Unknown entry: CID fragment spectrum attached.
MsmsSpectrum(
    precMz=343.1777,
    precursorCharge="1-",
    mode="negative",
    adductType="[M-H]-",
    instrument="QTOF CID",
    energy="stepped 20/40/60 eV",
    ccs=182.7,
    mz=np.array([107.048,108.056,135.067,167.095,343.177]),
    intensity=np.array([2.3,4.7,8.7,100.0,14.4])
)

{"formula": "C18H24N4O3", "name": "1-[(3S,4S)-3-methoxy-4-(1H-1,2,3-triazol-4-yl)pyrrolidin-1-yl]-2-[3-(propan-2-yloxy)phenyl]ethan-1-one", "smiles": "COC1CN(C(=O)Cc2cccc(OC(C)C)c2)CC1c1c[nH]nn1"}
